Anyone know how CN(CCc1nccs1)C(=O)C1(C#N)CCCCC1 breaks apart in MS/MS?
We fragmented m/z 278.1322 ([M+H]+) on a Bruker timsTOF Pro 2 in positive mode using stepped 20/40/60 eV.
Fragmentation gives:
| mz | int | label |
| :--- | :--- | :--- |
| 81.070 | 107 | C6H9+ |
| 108.081 | 65 | C7H10N+ |
| 112.022 | 999 | C5H6NS+ |
| 235.090 | 58 | C12H15N2OS+ |
| 278.133 | 301 | C14H20N3OS+ |
